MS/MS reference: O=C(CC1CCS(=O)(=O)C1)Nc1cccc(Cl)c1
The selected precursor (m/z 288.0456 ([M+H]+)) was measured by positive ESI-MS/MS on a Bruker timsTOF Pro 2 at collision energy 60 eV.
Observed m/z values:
Tall: 130.0658 [C9H8N+]	131.0730 [C9H9N+]	111.0001 [C6H4Cl+] | Medium: 127.0189 [C9H3O+]	133.0320 [C5H9O2S+]	138.0115 [C7H5ClN+]	166.0425 [C9H9ClN+]	194.0374 [C10H9ClNO+]	67.0556 [C5H7+]	93.0579 [C6H7N+]	97.0112	151.0188	126.0122	159.0676 [C10H9NO+]	98.9998 | Short: 115.0548	75.0238 [C6H3+]	65.0400 [C5H5+]	92.0505 [C6H6N+]	164.0272 [C9H7ClN+]
